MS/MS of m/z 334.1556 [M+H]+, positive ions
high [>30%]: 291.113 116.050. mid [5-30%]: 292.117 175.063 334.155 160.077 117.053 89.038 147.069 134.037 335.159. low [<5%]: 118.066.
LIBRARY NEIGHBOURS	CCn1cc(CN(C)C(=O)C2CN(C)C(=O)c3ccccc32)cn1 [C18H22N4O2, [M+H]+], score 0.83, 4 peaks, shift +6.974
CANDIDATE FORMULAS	C20H19N3O2 (+1.8 ppm), C10H26ClFN5O2P (-4.0 ppm), C11H25ClFN3O5 (+4.9 ppm), C14H27ClF3NS (-6.5 ppm), C8H25FN7O2PS (-8.7 ppm); 47 CHNOPSFCl formulas within 10 ppm
FORMULA	C20H19N3O2
NAME	N-[(3-cyanophenyl)methyl]-N,2-dimethyl-1-oxo-1,2,3,4-tetrahydroisoquinoline-4-carboxamide
SMILES	CN1CC(C(=O)N(C)Cc2cccc(C#N)c2)c2ccccc2C1=O
INSTRUMENT	Bruker timsTOF Pro 2
COLLISION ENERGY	20/40/60 eV combined
CCS	166.5
